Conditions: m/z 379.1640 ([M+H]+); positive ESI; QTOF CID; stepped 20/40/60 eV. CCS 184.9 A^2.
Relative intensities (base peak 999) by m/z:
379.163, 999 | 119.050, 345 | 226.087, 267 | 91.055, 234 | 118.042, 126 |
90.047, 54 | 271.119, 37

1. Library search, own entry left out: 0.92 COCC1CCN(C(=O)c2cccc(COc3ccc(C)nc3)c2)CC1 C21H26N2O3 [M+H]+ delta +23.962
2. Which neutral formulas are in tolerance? C15H27N2O7P (+3.0 ppm), C20H21F3N2O2 (+3.2 ppm), C15H27F4O4P (-4.2 ppm), C13H27FO11 (+7.9 ppm), C15H24F2N4O3S (+7.9 ppm); 100 CHNOPSFCl formulas within 10 ppm
3. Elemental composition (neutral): C20H21F3N2O2
4. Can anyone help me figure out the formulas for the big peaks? 226.087 C14H12NO2+; 90.047 C7H6+
5. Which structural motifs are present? amide, benzene ring, pyridine, piperidine, trifluoromethyl
6. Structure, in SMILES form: Cc1ccc(OCc2cccc(C(=O)N3CCC(C(F)(F)F)CC3)c2)cn1
